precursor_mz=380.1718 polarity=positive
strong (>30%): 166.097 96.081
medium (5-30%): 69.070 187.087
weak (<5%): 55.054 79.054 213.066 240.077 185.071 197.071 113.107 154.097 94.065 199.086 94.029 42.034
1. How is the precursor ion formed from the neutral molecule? [M+H]+
2. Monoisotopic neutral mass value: 379.1644
3. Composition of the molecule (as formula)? C20H21N5O3
4. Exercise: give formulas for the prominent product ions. 213.066 C12H9N2O2+; 187.087 C11H11N2O+; 166.097 C8H12N3O+; 79.054 C6H7+; 69.070 C5H9+; 55.054 C4H7+
5. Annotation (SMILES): O=C(Cn1nc2n(c1=O)CCCCC2)Nc1cnccc1Oc1ccccc1
6. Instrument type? Orbitrap ID-X
7. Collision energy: NCE 60%
